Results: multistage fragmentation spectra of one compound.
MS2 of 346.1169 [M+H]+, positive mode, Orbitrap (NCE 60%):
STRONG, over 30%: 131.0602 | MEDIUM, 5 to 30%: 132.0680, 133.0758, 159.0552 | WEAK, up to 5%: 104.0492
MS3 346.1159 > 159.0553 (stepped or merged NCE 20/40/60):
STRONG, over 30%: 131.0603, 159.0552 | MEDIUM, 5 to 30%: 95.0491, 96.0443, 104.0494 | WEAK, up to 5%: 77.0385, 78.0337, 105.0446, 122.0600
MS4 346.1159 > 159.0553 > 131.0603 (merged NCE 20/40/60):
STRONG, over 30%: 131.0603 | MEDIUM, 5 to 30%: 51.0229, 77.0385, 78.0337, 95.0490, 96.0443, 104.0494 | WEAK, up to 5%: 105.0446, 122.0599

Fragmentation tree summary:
C18H15F3N3O+ -(C9H8F3N)-> C9H7N2O+ -(CO)-> C8H7N2+
1. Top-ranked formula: C18H14F3N3O
2. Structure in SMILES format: O=C(Cc1c[nH]c2ncccc12)N1CCc2c1cccc2C(F)(F)F
